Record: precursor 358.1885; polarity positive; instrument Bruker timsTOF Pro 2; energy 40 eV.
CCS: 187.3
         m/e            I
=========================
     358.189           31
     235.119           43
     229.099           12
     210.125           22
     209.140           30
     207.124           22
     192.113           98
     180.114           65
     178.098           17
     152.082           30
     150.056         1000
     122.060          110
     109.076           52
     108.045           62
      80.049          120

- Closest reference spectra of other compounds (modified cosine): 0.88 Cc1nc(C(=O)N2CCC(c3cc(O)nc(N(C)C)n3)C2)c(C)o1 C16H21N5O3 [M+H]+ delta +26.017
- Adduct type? [M+H]+
- Which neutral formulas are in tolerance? C18H23N5O3 (+3.2 ppm), C12H25F2N5O5 (-3.2 ppm), C14H28FNO8 (+3.7 ppm), C23H23N3O (-8.1 ppm); 44 CHNOPSFCl formulas within 10 ppm
- Chemical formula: C18H23N5O3
- How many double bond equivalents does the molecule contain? 10
- Structure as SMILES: Cc1oc(C2CC2)nc1C(=O)N1CCC(c2cc(O)nc(N(C)C)n2)C1
